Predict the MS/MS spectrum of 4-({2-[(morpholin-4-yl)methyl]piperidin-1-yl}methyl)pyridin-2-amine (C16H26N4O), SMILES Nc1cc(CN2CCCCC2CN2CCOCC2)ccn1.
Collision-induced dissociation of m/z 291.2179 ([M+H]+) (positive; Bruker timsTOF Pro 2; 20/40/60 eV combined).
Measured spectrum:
# m/z;rel. int.;ion
80.0498;17;C5H6N+
107.0608;15;C6H7N2+
121.0767;5;C7H9N2+
150.1037;10;C8H12N3+
204.1498;100;C12H18N3+
291.2184;27;C16H27N4O+
